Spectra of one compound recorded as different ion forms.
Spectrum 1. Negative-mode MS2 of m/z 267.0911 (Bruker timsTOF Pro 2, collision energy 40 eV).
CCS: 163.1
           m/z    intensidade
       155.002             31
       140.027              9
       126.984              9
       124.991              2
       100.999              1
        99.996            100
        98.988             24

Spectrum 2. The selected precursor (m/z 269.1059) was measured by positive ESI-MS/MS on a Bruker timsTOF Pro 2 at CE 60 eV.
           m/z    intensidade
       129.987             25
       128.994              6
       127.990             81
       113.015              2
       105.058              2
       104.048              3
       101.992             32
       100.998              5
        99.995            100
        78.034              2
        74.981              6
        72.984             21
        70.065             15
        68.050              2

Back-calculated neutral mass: 268.0984 from 267.0911 as [M-H]-; 268.0986 from 269.1059 as [M+H]+.
Formula: C13H17ClN2O2
Fragments: from the [M-H]- precursor, 155.002 C6H4ClN2O-; 126.984 C5H2ClNO-; 99.996 C4H3ClN-; 98.988 C4H2ClN-
Smiles: O=C(c1cc(Cl)c[nH]1)N(CC1CCOC1)C1CC1
